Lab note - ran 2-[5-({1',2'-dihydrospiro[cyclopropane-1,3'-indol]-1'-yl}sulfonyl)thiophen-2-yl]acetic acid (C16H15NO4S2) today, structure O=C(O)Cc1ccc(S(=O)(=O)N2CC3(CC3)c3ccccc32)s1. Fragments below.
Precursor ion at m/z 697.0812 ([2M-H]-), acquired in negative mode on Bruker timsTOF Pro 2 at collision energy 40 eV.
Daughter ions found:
Intense, 30-100%: 159.966 [C5H4O2S2-]	208.044 [C10H10NO2S-]	304.047 [C15H14NO2S2-]
Moderate, 5-30%: 144.082 [C10H10N-]
Faint, 0-5%: 96.004 [C5H4S-]
CCS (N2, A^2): 238.6
